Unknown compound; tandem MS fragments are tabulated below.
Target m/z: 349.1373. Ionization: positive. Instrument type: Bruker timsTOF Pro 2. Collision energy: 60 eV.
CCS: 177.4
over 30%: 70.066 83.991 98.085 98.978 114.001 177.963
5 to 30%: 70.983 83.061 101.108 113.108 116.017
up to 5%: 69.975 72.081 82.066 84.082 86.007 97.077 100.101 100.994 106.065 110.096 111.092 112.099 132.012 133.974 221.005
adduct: [M+H]+
precursor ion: C13H25N4O3S2+
fragments: 177.963 C4H4NO3S2+, 114.001 C4H4NOS+, 98.978 C3HNOS+, 83.991 C3H2NS+, 70.066 C4H8N+
formula: C13H24N4O3S2
smiles: COc1cc(S(=O)(=O)NC(C)CCN2CCN(C)CC2)sn1
name: 3-methoxy-N-[4-(4-methylpiperazin-1-yl)butan-2-yl]-1,2-thiazole-5-sulfonamide
